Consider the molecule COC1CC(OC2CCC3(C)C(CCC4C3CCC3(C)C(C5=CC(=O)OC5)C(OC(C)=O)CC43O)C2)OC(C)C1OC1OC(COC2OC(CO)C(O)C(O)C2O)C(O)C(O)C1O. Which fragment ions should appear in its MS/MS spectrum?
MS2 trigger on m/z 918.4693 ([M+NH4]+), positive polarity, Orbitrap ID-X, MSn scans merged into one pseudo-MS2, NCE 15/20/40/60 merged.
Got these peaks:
- high: 113.060, 325.113 [C12H21O10+], 433.259 [C25H37O6+]
- mid: 85.028 [C4H5O2+], 95.049, 145.050 [C6H9O4+], 189.076 [C8H13O5+], 373.237 [C23H33O4+]
